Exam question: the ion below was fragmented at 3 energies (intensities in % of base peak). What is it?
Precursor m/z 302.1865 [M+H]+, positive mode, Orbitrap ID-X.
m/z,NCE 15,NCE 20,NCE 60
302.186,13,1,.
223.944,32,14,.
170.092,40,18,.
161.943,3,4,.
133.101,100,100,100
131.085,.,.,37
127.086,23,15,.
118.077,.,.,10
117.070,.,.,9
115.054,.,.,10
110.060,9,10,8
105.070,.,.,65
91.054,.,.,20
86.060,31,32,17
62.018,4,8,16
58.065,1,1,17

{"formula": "C17H23N3O2", "smiles": "CCc1onc(C)c1NC(=O)NC(C)c1cc(C)cc(C)c1"}
